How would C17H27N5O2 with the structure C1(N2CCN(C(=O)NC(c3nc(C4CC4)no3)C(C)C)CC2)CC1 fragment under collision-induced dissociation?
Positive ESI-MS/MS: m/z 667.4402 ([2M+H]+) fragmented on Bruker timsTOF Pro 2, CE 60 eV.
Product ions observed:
208.1089 | 4 (C10H14N3O2+); 154.1100 | 3; 153.1140 | 3 (C7H13N4+); 153.1005 | 17 (C8H13N2O+); 127.1234 | 100 (C7H15N2+); 109.0386 | 6 (C5H5N2O+); 72.0820 | 7 (C4H10N+)
